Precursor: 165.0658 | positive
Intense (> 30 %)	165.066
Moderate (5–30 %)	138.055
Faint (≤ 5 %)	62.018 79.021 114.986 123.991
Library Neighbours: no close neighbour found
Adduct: [M+H]+
Formula: C8H8N2O2
Rdbe: 6
Smiles: O(C)c1ccn(C)c(=O)c1C#N
Name: Ricinine
Main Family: Euphorbiaceae
Instrument: Orbitrap ID-X
Collision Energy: NCE 20%
